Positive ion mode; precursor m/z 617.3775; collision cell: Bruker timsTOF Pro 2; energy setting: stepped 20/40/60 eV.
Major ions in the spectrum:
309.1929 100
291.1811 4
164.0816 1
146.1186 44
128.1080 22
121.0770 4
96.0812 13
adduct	[2M+H]+
formula	C15H24N4O3
precursor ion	C30H49N8O6+
fragments	309.1929 C15H25N4O3+; 146.1186 C7H16NO2+; 128.1080 C7H14NO+
rdbe	6
smiles	COCC1(O)CCN(C(=O)NC2CCc3cn[nH]c3C2)CC1
